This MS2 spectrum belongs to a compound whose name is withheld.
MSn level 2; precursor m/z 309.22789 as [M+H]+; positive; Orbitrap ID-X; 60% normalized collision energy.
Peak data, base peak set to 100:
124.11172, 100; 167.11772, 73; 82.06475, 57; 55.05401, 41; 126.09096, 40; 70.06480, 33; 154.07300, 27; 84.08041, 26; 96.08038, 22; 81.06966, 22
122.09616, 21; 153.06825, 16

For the [M+H]+ case the neutral comes to 309.22789 - 1.0073 = 308.2206 Da.
5 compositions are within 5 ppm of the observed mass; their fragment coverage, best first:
C16H28N4O2 -2.0 ppm, 97%
C9H25FN10O +3.0 ppm, 71%
C9H28N10S -4.2 ppm, 63%
C11H29ClN8 +0.8 ppm, 27%
Best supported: C16H28N4O2, mass error -2.0 ppm, RDBE 5.
Assigned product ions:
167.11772 C9H15N2O+, loss of C7H14N2O
154.07300 C7H10N2O2+, loss of C9H19N2
126.09096 C7H12NO+, loss of C9H17N3O
124.11172 C8H14N+, loss of C8H15N3O2
96.08038 C6H10N+, loss of C10H19N3O2
84.08041 C5H10N+, loss of C11H19N3O2; tetrahydropyridinium (piperidine type)
82.06475 C5H8N+, loss of C11H21N3O2
70.06480 C4H8N+, loss of C12H21N3O2
55.05401 C4H7+, loss of C12H22N4O2
Putative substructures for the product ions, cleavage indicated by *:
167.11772 *C(=O)NC1CCN(C2CC2)CC1
124.11172 *C1CCN(C2CC2)CC1
Everything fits C1CC1N1CCC(NC(=O)N2CCC(CC(N)=O)CC2)CC1, a C16H28N4O2 molecule.
